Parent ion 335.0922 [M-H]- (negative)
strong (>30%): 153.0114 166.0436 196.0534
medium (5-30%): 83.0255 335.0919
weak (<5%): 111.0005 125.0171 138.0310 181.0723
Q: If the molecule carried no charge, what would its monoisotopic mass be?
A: 336.0989
Q: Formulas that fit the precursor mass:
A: C12H17F5O5 (-0.4 ppm), C15H17ClN4O3 (+1.7 ppm), C15H17ClF4N2 (-6.4 ppm); 92 CHNOPSFCl formulas within 10 ppm
Q: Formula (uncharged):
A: C15H17ClN4O3
Q: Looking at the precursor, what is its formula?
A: C15H16ClN4O3-
Q: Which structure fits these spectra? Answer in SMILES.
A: Cc1nonc1CNC(=O)N1CCOC(c2ccc(Cl)cc2)C1
Q: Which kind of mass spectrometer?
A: Bruker timsTOF Pro 2
Q: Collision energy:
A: 20/40/60 eV combined
Q: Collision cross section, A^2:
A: 180.0
